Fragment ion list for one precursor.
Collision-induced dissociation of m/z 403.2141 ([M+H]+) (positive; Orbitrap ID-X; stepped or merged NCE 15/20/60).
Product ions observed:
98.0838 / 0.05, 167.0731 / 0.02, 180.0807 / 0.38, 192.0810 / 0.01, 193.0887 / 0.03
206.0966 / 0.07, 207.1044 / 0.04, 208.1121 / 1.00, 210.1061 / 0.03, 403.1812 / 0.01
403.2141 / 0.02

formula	C24H26N4O2
smiles	c1cc2c(cc1C(c1cccnc1)N(CC)C(=O)c1cc3n(n1)CCCO3)CCC2
